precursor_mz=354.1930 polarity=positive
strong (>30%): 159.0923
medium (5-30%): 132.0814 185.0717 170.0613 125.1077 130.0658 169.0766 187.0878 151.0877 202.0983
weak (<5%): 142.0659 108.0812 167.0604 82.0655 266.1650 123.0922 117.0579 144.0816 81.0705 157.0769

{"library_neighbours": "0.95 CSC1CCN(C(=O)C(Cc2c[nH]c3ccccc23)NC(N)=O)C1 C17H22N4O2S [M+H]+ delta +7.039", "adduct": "[M+H]+", "formula": "C19H23N5O2", "fragments": "185.0717 C11H9N2O+; 170.0613 C11H8NO+; 159.0923 C10H11N2+; 132.0814 C9H10N+; 125.1077 C7H13N2+", "name": "{1-[4-(cyanomethyl)piperidin-1-yl]-3-(1H-indol-3-yl)-1-oxopropan-2-yl}urea", "smiles": "N(C(N)=O)C(Cc1c[nH]c2ccccc12)C(=O)N1CCC(CC#N)CC1", "instrument": "Bruker timsTOF Pro 2", "collision_energy": "40 eV", "ccs": "179.4"}
